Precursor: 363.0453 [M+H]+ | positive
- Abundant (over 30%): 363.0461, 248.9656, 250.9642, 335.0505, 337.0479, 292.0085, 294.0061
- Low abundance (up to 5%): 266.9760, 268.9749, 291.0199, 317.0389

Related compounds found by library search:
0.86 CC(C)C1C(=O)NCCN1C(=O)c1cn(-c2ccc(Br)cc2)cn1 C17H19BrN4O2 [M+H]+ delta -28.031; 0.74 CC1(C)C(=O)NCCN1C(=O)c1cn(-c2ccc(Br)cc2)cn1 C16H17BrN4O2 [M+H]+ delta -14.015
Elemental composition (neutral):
C15H15BrN4O2
What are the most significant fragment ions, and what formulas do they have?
335.0505 C14H16BrN4O+; 292.0085 C12H11BrN3O+; 248.9656 C10H6BrN2O+
Propose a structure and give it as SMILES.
CC1C(=O)NCCN1C(=O)c1cn(-c2ccc(Br)cc2)cn1
MS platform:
Bruker timsTOF Pro 2
CE:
20 eV
CCS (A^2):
182.0
